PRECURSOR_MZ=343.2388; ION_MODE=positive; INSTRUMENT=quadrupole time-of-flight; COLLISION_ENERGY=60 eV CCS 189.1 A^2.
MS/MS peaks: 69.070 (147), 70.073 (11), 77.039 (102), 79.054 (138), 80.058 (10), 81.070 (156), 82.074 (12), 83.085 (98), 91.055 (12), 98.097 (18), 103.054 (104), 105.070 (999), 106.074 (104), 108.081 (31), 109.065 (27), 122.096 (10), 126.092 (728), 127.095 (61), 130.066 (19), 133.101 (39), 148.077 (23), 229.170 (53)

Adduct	[M+H]+
Neutral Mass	342.2307
Precursor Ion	C21H31N2O2+
Fragments	126.092 C7H12NO+; 105.070 C8H9+; 81.070 C6H9+
Diagnostic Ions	77.039 = phenyl
Formula	C21H30N2O2
Rdbe	8
Groups	amide; benzene ring
Smiles	O=C(NCCc1ccccc1)C1CCC(NC(=O)C2CCCC2)CC1
Name	4-cyclopentaneamido-N-(2-phenylethyl)cyclohexane-1-carboxamide
